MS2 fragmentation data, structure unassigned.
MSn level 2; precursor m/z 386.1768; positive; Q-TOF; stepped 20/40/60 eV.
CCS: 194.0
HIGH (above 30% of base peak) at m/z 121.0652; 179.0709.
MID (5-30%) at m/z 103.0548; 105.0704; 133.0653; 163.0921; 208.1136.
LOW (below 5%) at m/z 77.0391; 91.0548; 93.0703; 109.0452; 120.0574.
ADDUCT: [M+H]+
FORMULA: C22H24FNO4
SMILES: CC(NC(=O)C1(c2ccc(F)cc2)CCCC1)c1ccc(OCC(=O)O)cc1
NAME: 2-[4-(1-{[1-(4-fluorophenyl)cyclopentyl]formamido}ethyl)phenoxy]acetic acid
